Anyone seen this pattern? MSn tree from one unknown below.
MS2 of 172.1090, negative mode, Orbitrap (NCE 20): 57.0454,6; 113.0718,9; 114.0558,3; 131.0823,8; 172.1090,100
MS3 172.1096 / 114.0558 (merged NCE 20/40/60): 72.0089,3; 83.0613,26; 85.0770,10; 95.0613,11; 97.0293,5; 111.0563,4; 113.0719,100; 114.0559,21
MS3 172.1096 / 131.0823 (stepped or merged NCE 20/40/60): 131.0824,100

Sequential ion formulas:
C7H14N3O2-, minus C2H6N2 gives C5H8NO2-
C7H14N3O2-, minus C2H3N gives C5H11N2O2-
1. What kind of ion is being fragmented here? [M-H]-
2. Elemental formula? C7H15N3O2
3. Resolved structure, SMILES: CC(N)=NCCCC(N)C(=O)O
4. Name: N5-(1-Iminoethyl)ornithine
